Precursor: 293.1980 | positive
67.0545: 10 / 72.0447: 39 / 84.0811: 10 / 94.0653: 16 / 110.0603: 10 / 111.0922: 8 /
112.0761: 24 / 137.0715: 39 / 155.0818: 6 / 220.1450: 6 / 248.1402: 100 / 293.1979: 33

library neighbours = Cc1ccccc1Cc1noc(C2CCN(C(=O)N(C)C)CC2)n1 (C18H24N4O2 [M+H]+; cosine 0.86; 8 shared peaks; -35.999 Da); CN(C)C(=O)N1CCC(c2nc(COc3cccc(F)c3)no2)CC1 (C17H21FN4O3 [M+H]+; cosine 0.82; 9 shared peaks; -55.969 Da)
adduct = [M+H]+
candidate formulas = C12H25FN4O3 (-1.2 ppm), C15H24N4O2 (+2.7 ppm), C15H32OS2 (+4.3 ppm), C14H28O6 (+7.3 ppm); 11 CHNOPSFCl formulas within 10 ppm
formula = C15H24N4O2
fragments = 248.1402 C13H18N3O2+, 137.0715 C7H9N2O+, 112.0761 C6H10NO+, 94.0653 C6H8N+, 72.0447 C3H6NO+
diagnostic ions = 84.0811 = tetrahydropyridinium (piperidine type)
smiles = CN(C)C(=O)N1CCC(c2nc(C3CC3(C)C)no2)CC1
instrument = Bruker timsTOF Pro 2
collision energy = stepped 20/40/60 eV
ccs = 168.3
